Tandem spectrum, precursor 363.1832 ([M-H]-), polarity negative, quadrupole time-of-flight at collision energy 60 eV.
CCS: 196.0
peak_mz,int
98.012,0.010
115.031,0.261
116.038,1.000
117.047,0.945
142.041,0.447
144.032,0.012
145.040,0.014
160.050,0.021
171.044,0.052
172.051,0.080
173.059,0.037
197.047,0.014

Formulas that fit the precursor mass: C21H24N4O2 (+1.5 ppm), C13H28F4N4OS (-4.2 ppm), C21H29FO2S (+8.9 ppm); 50 CHNOPSFCl formulas within 10 ppm
Best-fit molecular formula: C21H24N4O2
Exercise: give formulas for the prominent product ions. 142.041 C8H4N3-, 117.047 C7H5N2-, 116.038 C7H4N2-
Report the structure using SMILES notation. CCCc1ccc(C(C)N(CC(N)=O)C(=O)c2ccc3cc[nH]c3n2)cc1
